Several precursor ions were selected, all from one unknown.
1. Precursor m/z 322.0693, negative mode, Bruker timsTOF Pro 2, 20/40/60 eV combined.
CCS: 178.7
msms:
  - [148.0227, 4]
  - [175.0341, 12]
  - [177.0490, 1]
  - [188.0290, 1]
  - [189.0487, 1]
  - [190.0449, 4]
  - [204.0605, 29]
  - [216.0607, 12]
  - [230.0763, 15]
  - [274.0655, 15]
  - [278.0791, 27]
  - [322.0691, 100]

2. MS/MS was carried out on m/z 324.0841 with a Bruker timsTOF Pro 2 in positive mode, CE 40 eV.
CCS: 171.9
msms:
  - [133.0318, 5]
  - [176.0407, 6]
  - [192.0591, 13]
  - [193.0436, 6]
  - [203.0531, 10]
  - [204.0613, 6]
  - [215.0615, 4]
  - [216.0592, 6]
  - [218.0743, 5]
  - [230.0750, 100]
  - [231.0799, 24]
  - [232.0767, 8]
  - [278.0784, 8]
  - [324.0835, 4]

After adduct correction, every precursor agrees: 323.0766 from 322.0693 as [M-H]-; 323.0768 from 324.0841 as [M+H]+.
{"formula": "C14H17N3O2S2", "fragments": "from the [M+H]+ precursor, 278.0784 C13H16N3S2+, 230.0750 C12H12N3S+, 216.0592 C11H10N3S+, 192.0591 C9H10N3S+, 176.0407 C9H8N2S+", "smiles": "CSCCC(Nc1ncnc2sc3c(c12)CCC3)C(=O)O"}
